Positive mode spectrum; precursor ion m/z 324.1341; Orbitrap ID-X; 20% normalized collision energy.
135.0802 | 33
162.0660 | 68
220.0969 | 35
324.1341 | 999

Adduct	[M+H]+
Formula	C18H17N3O3
Smiles	CCOc1ccc(CC(=O)Nc2cc(-c3cccnc3)no2)cc1
Name	2-(4-ETHOXYPHENYL)-N-[3-(PYRIDIN-3-YL)-1,2-OXAZOL-5-YL]ACETAMIDE
